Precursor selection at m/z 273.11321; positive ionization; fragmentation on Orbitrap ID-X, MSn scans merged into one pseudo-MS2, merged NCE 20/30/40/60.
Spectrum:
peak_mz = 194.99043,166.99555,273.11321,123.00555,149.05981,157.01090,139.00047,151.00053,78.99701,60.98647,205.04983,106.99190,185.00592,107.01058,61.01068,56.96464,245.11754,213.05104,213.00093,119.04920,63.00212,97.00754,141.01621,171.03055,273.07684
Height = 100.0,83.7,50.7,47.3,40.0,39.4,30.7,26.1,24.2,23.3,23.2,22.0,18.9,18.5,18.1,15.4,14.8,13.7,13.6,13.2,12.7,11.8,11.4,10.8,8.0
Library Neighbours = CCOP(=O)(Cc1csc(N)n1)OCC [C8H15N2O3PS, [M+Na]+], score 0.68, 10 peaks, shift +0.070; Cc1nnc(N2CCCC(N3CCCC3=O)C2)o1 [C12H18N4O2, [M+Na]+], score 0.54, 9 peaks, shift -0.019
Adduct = [M+H-2H2O]+
Formula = C16H20O6
Fragments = 245.11754 C15H17O3+; 205.04983 C11H9O4+; 149.05981 C9H9O2+
Class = Isocoumarins and derivatives
Groups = alcohol, methoxy, benzene ring
Smiles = c1c(OC)cc2cc(CC(O)CC(C)O)oc(=O)c2c1OC
